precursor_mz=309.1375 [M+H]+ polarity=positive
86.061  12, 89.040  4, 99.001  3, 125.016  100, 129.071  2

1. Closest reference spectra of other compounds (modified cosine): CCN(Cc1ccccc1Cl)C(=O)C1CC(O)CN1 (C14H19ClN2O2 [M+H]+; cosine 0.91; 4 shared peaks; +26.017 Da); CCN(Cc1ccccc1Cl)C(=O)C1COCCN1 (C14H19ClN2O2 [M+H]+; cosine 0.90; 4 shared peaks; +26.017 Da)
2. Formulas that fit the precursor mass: C14H20N4O2S (-1.5 ppm), C16H21ClN2O2 (+3.5 ppm), C10H21F4N2O2P (+8.3 ppm), C10H20N4O7 (-9.7 ppm); 36 CHNOPSFCl formulas within 10 ppm
3. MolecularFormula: C16H21ClN2O2
4. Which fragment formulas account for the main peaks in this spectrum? 125.016 C7H6Cl+; 89.040 C7H5+; 86.061 C4H8NO+
5. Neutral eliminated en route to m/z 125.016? C9H16N2O2
6. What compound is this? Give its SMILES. c1(C2(NC(=O)C3CNCCO3)CCCC2)ccc(Cl)cc1
7. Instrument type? Bruker timsTOF Pro 2
8. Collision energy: 60 eV
